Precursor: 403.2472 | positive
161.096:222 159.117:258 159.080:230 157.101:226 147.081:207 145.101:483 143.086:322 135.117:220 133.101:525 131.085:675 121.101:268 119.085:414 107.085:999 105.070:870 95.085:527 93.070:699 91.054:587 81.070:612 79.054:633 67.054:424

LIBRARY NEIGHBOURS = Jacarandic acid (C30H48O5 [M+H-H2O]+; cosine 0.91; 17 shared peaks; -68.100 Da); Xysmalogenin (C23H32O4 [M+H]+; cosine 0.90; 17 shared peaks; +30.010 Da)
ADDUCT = [M+H]+
FORMULA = C24H34O5
CLASS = Steroid lactones
NP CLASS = Terpenoids > Steroids > Bufadienolides
NAME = Gamabufotalin
SMILES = CC12CCC(O)CC1CCC1C2C(O)CC2(C)C(c3ccc(=O)oc3)CCC12O
INSTRUMENT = Orbitrap ID-X
COLLISION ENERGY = NCE 60%
